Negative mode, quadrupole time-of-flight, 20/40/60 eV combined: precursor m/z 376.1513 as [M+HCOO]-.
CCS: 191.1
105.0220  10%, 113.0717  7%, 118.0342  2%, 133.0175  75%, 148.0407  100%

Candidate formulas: C17H21N3O4 (-0.3 ppm), C12H21F4N3O3 (+3.6 ppm), C11H26ClN3O6 (+6.3 ppm); 45 CHNOPSFCl formulas within 10 ppm
Suggest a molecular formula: C17H21N3O4
SMILES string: COc1cc(C#N)ccc1OCCCC(=O)N1CCC(C(N)=O)C1
